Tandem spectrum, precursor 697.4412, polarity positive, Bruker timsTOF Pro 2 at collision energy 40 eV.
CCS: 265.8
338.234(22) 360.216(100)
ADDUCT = [2M+Na]+
FORMULA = C19H31NO4
